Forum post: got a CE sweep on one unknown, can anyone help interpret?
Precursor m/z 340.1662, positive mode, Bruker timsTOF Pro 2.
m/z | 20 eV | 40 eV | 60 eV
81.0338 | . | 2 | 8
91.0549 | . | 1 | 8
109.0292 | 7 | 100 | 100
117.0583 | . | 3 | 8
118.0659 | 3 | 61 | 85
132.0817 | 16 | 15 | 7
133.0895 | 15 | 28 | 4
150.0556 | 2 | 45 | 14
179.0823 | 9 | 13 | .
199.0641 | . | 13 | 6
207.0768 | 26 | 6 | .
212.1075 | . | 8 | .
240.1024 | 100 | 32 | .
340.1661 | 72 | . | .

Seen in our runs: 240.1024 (C15H14NO2+) tops the low-energy scan, 109.0292 (C6H5O2+) tops the high-energy scan.
Adduct: [M+H]+
Fragments: 240.1024 C15H14NO2+; 207.0768 C10H11N2O3+; 199.0641 C12H9NO2+; 179.0823 C9H11N2O2+; 150.0556 C8H8NO2+; 133.0895 C9H11N+; 132.0817 C9H10N+; 118.0659 C8H8N+
Formula: C19H21N3O3
Smiles: CC1Cc2ccccc2N1Cc1occc1C(=O)N1CCNC(=O)C1
